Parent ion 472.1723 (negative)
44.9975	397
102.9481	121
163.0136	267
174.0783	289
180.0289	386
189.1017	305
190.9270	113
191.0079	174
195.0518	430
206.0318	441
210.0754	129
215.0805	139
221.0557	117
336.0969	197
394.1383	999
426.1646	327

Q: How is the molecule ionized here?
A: [M+HCOO]-
Q: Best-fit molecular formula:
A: C22H25N3O6
Q: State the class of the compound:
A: Benzene and substituted derivatives / Benzoic acids and derivatives
Q: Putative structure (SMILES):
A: COC(=O)c1cc(OC)c(OC)cc1NC(=O)NCCc1c[nH]c2ccc(OC)cc12
Q: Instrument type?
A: Orbitrap ID-X
Q: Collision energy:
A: merged NCE 15/20/60
